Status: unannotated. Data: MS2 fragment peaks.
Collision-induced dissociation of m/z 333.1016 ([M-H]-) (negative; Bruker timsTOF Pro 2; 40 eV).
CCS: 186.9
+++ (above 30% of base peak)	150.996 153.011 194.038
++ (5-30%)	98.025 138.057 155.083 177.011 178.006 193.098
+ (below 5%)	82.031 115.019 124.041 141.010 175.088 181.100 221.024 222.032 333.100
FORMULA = C17H19ClN2O3
SMILES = c12cc(Cl)ccc1oc(C(C)NC(=O)C1CC(=O)N(CC)C1)c2
